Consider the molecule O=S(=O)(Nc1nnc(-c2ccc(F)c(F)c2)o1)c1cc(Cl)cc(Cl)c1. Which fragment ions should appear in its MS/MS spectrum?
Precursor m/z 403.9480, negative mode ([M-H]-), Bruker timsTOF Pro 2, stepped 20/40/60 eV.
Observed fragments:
403.9479, 1000 | 208.9238, 605 | 248.9305, 472 | 144.9617, 407 | 184.9680, 76 | 148.9912, 34 | 160.9567, 30
CCS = 183.6
